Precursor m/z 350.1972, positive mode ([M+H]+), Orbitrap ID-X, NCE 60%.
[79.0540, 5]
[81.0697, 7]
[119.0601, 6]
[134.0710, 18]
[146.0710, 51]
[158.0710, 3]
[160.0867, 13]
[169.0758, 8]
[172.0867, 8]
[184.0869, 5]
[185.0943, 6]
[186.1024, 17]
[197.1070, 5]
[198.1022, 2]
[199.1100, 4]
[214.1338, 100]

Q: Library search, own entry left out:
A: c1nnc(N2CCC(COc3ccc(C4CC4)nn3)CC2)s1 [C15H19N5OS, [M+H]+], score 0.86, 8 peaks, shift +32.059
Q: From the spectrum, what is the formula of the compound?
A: C20H23N5O
Q: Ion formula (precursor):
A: C20H24N5O+
Q: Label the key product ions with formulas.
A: 214.1338 C13H16N3+; 186.1024 C11H12N3+; 172.0867 C10H10N3+; 169.0758 C11H9N2+; 160.0867 C9H10N3+; 146.0710 C8H8N3+; 134.0710 C7H8N3+; 81.0697 C6H9+
Q: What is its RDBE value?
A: 12
Q: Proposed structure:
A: c1ccc2[nH]c(N3CCC(COc4ccc(C5CC5)nn4)CC3)nc2c1
